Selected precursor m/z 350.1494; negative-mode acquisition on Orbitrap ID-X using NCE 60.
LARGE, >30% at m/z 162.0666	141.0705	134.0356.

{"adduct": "[M+HCOO]-", "formula": "C19H19N3O", "groups": "amide; benzene ring; pyrazole", "name": "CDK5 inhibitor 20-223", "smiles": "O=C(Cc1ccc2ccccc2c1)Nc1cc(C2CCC2)[nH]n1"}
